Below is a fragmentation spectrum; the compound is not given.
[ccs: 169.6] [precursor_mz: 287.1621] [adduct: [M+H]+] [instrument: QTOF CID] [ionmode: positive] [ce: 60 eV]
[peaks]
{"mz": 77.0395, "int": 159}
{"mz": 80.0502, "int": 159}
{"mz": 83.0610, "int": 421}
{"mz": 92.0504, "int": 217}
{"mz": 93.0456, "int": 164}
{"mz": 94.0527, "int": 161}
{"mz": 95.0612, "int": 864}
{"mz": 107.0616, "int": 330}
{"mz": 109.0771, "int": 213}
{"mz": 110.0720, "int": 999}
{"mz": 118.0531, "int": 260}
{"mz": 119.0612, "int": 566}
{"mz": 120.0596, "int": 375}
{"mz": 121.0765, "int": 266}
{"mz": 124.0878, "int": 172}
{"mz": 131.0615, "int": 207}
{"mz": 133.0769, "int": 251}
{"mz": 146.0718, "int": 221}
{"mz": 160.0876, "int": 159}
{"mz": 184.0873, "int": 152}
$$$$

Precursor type [M+H]+; M(neutral) = 287.1621 - 1.0073 = 286.1548 Da.
At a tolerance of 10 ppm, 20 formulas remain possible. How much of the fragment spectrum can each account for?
C11H19FN6O2 -1.8 ppm, 88%
C14H18N6O +2.1 ppm, 94%
C12H23N4O2P -3.6 ppm, 88%
C11H22N6OS -9.6 ppm, 88%
best_formula=C14H18N6O ppm_error=+2.1 rdbe=9
Explaining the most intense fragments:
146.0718 C8H8N3+, loss of C6H11N3O
133.0769 C8H9N2+, loss of C6H10N4O
121.0765 C7H9N2+, loss of C7H10N4O
119.0612 C7H7N2+, loss of C7H12N4O
118.0531 C7H6N2+, loss of C7H13N4O
110.0720 C5H8N3+, loss of C9H11N3O
107.0616 C6H7N2+, loss of C8H12N4O
95.0612 C5H7N2+, loss of C9H12N4O
83.0610 C4H7N2+, loss of C10H12N4O
Cleaved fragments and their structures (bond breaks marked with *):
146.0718 *CCC(*)Nc1cc(C)ncn1
110.0720 *Nc1cc(C)ncn1
95.0612 *c1cc(C)ncn1
83.0610 *c1cnn(C)c1
Final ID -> Cc1cc(NC2CCC(=O)NC2c2cnn(C)c2)ncn1 | C14H18N6O
